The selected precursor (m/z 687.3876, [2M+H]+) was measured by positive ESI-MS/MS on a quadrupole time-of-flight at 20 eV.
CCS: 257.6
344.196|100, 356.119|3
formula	C19H25N3O3
